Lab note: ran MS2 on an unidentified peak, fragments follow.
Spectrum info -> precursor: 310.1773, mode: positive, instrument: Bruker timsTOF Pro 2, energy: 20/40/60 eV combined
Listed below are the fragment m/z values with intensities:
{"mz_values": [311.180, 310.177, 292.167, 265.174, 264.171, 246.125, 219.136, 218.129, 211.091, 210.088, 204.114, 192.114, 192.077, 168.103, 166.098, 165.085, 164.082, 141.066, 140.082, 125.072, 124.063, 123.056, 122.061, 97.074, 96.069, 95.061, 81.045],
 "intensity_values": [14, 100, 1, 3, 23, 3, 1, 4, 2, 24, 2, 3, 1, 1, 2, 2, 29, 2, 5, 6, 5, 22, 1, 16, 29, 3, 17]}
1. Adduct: [M+H]+
2. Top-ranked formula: C15H23N3O4
3. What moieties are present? carboxylic acid, amide, pyrazole
4. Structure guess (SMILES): CCOC1CC(NC(=O)c2cc(C)nn2C)(C(=O)O)C1(C)C
